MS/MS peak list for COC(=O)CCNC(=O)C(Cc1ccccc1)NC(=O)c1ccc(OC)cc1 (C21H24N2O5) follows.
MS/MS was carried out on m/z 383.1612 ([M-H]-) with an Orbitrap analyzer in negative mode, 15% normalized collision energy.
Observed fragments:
**+++ (30-100%)** 297.122
**++ (5-30%)** 146.060	150.055
